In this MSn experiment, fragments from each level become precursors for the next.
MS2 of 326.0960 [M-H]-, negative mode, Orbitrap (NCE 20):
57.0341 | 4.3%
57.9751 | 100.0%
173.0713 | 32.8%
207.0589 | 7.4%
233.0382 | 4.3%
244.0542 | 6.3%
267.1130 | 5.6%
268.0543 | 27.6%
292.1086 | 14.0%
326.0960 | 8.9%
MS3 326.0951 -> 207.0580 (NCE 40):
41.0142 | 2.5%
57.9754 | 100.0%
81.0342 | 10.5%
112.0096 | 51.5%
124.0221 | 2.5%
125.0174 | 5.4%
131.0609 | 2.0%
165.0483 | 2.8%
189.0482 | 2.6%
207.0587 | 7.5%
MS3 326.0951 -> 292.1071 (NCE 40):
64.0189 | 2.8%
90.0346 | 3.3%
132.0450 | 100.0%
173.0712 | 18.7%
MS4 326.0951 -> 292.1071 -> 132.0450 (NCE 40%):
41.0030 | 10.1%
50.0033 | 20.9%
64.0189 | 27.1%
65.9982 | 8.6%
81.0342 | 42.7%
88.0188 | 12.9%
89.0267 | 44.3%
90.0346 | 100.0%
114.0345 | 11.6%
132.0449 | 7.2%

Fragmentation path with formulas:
C17H16N3O2S- -(H2S)-> C17H14N3O2-
Formula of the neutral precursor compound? C17H17N3O2S
Compound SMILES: CC1=C(C(=O)Nc2ccccc2)C(c2ccc(C)o2)NC(=S)N1
